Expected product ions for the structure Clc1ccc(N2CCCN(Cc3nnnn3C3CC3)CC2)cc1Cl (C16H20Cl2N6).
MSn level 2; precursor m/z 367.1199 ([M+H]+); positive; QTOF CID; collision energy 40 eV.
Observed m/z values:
84.0815 209 C5H10N+
171.9722 183 C7H4Cl2N+
173.9880 163 C7H6Cl2N+
200.0033 173 C9H8Cl2N+
214.0192 688 C10H10Cl2N+
226.0190 299 C11H10Cl2N+
242.0381 228 C11H12Cl2N2+
257.0615 999 C12H15Cl2N2+
